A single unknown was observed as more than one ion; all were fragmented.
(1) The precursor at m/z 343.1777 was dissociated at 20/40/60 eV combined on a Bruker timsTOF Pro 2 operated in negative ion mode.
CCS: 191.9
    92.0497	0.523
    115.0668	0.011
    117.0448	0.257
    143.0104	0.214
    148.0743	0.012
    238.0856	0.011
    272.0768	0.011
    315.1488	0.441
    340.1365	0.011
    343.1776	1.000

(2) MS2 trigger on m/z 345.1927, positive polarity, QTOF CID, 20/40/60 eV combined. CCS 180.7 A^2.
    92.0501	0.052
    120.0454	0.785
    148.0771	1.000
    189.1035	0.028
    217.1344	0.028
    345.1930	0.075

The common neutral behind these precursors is 344.1850 from 343.1777 as [M-H]-, 344.1854 from 345.1927 as [M+H]+.
Formula: C18H24N4O3
Fragments: from the [M-H]- precursor, 315.1488 C16H19N4O3-; 117.0448 C7H5N2-; 92.0497 C6H6N-
Smiles: CCn1cc(OC2COCC2NC(=O)c2cc[nH]c2C2CCC2)cn1
Name: 2-cyclobutyl-N-[(3S,4S)-4-[(1-ethyl-1H-pyrazol-4-yl)oxy]oxolan-3-yl]-1H-pyrrole-3-carboxamide
